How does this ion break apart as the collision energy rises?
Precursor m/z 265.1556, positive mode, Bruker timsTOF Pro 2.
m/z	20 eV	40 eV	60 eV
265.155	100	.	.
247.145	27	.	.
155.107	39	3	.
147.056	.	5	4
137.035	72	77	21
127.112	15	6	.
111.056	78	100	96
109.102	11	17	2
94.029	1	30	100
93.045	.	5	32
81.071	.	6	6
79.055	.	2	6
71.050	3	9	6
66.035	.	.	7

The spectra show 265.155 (C14H21N2O3+) as the strongest signal at low energy, with 94.029 (C5H4NO+) taking its place at high energy.
Q: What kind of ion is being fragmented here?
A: [M+H]+
Q: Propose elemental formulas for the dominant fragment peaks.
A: 247.145 C14H19N2O2+, 155.107 C9H15O2+, 137.035 C6H5N2O2+, 127.112 C8H15O+, 111.056 C5H7N2O+, 109.102 C8H13+, 94.029 C5H4NO+, 93.045 C5H5N2+
Q: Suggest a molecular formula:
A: C14H20N2O3
Q: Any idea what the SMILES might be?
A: CC(C)C1OCCCC1C(=O)Nc1ncccc1O
Q: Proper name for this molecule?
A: N-(3-hydroxypyridin-2-yl)-2-(propan-2-yl)oxane-3-carboxamide
